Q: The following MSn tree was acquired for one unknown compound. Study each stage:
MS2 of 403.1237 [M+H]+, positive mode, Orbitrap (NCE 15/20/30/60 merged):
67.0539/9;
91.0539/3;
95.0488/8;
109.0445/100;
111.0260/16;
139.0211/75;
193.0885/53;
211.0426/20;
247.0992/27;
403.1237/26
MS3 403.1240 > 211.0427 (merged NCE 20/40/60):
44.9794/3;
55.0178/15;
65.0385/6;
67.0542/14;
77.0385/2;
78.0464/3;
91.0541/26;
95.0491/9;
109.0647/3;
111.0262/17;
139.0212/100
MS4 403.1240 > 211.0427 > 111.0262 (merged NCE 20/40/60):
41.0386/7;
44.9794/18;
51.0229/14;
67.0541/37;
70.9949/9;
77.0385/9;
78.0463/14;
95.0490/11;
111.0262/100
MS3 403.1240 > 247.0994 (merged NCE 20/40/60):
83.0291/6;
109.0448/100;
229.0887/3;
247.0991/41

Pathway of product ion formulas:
C19H20FN4O3S+ -(C9H9FN4)-> C10H11O3S+ -(C4H4O3)-> C6H7S+
C19H20FN4O3S+ -(C7H8O2S)-> C12H12FN4O+
- What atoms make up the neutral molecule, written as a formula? C19H19FN4O3S
- Deduced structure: Cc1ccc(S(=O)(=O)CCC(=O)Nc2ncn(Cc3cccc(F)c3)n2)cc1
